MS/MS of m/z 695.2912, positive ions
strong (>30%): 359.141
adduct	[2M+Na]+
neutral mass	336.1508
formula	C17H24N2O3S
precursor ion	C34H48N4NaO6S2+
instrument	Bruker timsTOF Pro 2
collision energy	20/40/60 eV combined
ccs	246.3
